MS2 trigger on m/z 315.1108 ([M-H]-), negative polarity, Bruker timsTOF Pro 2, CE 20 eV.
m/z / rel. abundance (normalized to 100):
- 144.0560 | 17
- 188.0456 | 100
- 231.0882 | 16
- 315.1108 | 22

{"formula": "C15H16N4O4", "groups": "carboxylic acid, amide, benzene ring, morpholine", "smiles": "O=C(O)CC1CN(C(=O)c2ccc(-n3cncn3)cc2)CCO1"}
